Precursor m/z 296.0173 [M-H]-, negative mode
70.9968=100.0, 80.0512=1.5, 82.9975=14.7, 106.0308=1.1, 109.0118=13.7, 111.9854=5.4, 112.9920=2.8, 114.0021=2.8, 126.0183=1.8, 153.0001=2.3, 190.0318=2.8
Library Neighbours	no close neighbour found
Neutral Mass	297.0242
Formula	C11H11N3O3S2
Fragments	111.9854 C4H2NOS-; 109.0118 C6H5S-; 82.9975 C4H3S-
Smiles	Cc1nnsc1C(=O)NC(CC(=O)O)c1cccs1
Instrument	Bruker timsTOF Pro 2
Collision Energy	40 eV
Ccs	162.4
